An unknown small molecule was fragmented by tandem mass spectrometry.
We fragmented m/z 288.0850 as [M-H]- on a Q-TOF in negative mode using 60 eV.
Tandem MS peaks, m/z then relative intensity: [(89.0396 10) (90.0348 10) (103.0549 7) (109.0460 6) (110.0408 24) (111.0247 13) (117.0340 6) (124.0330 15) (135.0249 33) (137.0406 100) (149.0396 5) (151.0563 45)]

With [M-H]- as the ion type, we get M = 288.0850 + 1.0073 = 289.0923.
Taking C16H13F2NO2 from the 38 candidates at 10 ppm (+2.9 ppm error, RDBE 10).
Fragment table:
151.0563 C9H8FO-, loss of C7H4FNO
137.0406 C8H6FO-, loss of C8H6FNO
135.0249 C8H4FO-, loss of C8H8FNO
124.0330 C7H5FO-, loss of C9H7FNO
110.0408 C6H5FN-, loss of C10H7FO2
Fragments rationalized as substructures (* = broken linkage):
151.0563 *C1COc2ccc(F)cc2C1
137.0406 *COc1ccc(F)cc1C*
135.0249 *COc1ccc(F)cc1C*
110.0408 *Nc1cccc(F)c1
The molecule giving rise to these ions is O=C(Nc1cccc(F)c1)C1COc2ccc(F)cc2C1 (C16H13F2NO2).
